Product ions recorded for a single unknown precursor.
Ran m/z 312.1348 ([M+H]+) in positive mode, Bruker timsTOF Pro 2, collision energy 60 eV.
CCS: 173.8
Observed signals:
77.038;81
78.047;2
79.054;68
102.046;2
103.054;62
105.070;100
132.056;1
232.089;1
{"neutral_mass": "311.1270", "precursor_ion": "C17H18N3O3+", "fragments": "105.070 C8H9+; 79.054 C6H7+; 77.038 C6H5+", "diagnostic_ions": "77.038 = phenyl", "formula": "C17H17N3O3", "rdbe": "11", "groups": "carboxylic acid; methoxy; aniline nitrogen; benzene ring; pyrazole", "smiles": "COCc1cccc(CNc2ccc3[nH]nc(C(=O)O)c3c2)c1"}
